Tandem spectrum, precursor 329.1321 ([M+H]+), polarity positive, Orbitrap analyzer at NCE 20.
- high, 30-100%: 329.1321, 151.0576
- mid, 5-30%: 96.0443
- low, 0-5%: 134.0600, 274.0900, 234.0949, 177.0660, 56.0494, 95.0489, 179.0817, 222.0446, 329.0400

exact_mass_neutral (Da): 328.1245. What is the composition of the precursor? C18H21N2O2S+. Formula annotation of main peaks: 151.0576 C9H11S+; 134.0600 C8H8NO+; 96.0443 C5H6NO+. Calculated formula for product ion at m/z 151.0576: C9H11S+. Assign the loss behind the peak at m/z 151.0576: C9H10N2O2. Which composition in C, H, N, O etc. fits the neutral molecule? C18H20N2O2S. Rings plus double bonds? 10. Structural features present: amide, pyridine, thiophene. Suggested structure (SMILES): O=C(N1CC(Oc2cccnc2)C1)C1(c2cccs2)CCCC1.
